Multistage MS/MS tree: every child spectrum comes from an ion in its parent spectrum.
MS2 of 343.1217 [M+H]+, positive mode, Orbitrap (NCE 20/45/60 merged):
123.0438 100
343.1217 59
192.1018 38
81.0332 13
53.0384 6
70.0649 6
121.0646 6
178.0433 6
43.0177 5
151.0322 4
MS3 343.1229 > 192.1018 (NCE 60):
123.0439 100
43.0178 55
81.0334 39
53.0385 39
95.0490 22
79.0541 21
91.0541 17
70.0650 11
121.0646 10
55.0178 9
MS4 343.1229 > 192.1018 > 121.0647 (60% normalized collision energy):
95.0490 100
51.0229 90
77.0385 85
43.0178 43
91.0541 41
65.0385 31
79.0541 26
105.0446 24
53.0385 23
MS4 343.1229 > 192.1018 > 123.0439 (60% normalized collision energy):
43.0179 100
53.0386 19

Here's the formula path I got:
C17H19N4O2S+ -(C6H5N3S)-> C11H14NO2+ -(C4H7N)-> C7H7O2+
1. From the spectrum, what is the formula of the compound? C17H18N4O2S
2. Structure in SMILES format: Cc1cc(C(=O)N2CCN(c3ncnc4ccsc34)CC2)c(C)o1
3. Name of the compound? 1-(2,5-dimethylfuran-3-carbonyl)-4-{thieno[3,2-d]pyrimidin-4-yl}piperazine
